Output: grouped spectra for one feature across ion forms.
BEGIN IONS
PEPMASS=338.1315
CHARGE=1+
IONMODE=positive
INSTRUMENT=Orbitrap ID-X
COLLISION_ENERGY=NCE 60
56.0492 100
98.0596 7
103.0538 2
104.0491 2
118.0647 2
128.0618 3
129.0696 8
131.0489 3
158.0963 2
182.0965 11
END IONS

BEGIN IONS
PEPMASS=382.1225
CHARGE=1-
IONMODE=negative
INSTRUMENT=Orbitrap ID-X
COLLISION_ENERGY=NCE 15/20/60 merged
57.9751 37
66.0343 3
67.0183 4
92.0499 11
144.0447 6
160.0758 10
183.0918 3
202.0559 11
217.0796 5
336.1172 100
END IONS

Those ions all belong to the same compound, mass 337.1242 from 338.1315 as [M+H]+; 337.1243 from 382.1225 as [M+HCOO]-.
Formula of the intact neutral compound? C19H19N3OS. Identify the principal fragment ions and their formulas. from the [M+HCOO]- precursor, 336.1172 C19H18N3OS-; 217.0796 C12H13N2S-; 160.0758 C10H10NO-; 92.0499 C6H6N-; 57.9751 CNS-. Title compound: 1,6-dimethyl-N,4-diphenyl-2-thioxo-1,2,3,4-tetrahydropyrimidine-5-carboxamide. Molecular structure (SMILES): c1ccc(C2NC(=S)N(C)C(C)=C2C(=O)Nc2ccccc2)cc1.
